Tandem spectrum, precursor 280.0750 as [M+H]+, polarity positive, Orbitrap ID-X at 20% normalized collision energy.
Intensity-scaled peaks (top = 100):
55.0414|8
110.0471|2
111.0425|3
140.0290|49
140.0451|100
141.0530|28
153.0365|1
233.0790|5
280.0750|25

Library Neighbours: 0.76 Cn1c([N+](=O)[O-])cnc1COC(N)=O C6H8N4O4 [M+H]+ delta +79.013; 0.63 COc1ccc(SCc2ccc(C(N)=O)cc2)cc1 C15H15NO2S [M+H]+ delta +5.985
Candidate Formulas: C12H13N3O3S (-0.1 ppm), C9H17ClF3NOS (+2.1 ppm), C7H16F2NO6P (-2.2 ppm), C20H9NO (-2.5 ppm), C6H16Cl2FN5O2 (+4.4 ppm); 21 CHNOPSFCl formulas within 5 ppm
Formula: C12H13N3O3S
Fragments: 233.0790 C11H11N3O3+, 141.0530 C5H7N3O2+, 140.0451 C5H6N3O2+, 140.0290 C7H8OS+, 111.0425 C4H5N3O+
Rdbe: 8
Smiles: CSc1ccc(OCc2ncc([N+](=O)[O-])n2C)cc1
Name: Fexinidazole
